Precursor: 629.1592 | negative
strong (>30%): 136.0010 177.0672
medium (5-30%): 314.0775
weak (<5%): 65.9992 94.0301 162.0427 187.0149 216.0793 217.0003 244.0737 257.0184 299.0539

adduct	[2M-H]-
formula	C13H12F3N3O3
fragments	177.0672 C9H9N2O2-, 136.0010 C4HF3NO-
rdbe	8
smiles	CC(C)(NC(=O)c1cncc(O)c1)c1cc(C(F)(F)F)on1
instrument	Bruker timsTOF Pro 2
collision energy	60 eV
ccs	230.4
